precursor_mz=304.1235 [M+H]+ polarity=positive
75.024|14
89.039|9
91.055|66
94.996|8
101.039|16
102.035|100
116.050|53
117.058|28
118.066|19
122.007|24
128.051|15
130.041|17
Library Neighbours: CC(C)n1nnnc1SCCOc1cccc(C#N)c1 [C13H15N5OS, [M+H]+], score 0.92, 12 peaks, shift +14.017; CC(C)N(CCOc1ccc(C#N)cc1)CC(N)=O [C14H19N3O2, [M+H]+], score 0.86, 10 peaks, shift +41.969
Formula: C14H17N5OS
Fragments: 118.066 C8H8N+, 117.058 C8H7N+, 116.050 C8H6N+, 102.035 C7H4N+, 91.055 C7H7+
Smiles: CC(C)Cn1nnnc1SCCOc1cccc(C#N)c1
Instrument: Bruker timsTOF Pro 2
Collision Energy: 60 eV
Ccs: 175.2
